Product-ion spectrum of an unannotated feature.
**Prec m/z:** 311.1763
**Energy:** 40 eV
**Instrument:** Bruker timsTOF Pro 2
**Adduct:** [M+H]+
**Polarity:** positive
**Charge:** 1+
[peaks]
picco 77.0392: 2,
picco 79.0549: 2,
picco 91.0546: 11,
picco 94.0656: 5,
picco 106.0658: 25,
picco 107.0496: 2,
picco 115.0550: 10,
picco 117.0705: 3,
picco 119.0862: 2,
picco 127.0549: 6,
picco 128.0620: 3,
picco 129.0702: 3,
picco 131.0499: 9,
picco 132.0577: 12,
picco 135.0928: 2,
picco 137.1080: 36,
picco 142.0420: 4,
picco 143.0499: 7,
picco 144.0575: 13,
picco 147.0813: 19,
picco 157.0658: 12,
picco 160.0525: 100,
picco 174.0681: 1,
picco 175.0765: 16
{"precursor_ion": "C19H23N2O2+", "formula": "C19H22N2O2", "rdbe": "10", "groups": "amide, methoxy, benzene ring, pyridine", "smiles": "O=C(C1CC1c1cccc(OC)c1)N(C)Cc1cccc(C)n1", "name": "2-(3-methoxyphenyl)-N-methyl-N-[(6-methylpyridin-2-yl)methyl]cyclopropane-1-carboxamide"}
